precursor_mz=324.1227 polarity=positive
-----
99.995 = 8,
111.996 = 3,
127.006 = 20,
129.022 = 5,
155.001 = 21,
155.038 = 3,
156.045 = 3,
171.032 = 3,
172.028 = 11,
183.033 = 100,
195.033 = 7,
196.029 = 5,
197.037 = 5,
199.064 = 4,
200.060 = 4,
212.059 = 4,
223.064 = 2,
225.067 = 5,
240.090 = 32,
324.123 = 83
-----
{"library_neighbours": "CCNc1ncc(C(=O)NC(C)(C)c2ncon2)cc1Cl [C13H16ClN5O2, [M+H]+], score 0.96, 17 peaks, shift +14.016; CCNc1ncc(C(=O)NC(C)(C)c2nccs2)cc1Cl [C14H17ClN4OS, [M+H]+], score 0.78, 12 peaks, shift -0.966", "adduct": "[M+H]+", "candidate_formulas": "C10H19FN5O4P (-1.4 ppm), C14H18ClN5O2 (+1.6 ppm), C12H23ClN3O3P (-3.5 ppm), C17H22FNS2 (-7.3 ppm), C7H14F5N7O2 (+7.8 ppm); 52 CHNOPSFCl formulas within 10 ppm", "formula": "C14H18ClN5O2", "fragments": "240.090 C11H15ClN3O+, 183.033 C8H8ClN2O+, 155.001 C6H4ClN2O+", "smiles": "CCNc1ncc(C(=O)NC(C)(C)c2noc(C)n2)cc1Cl", "instrument": "Bruker timsTOF Pro 2", "collision_energy": "20/40/60 eV combined", "ccs": "183.8"}
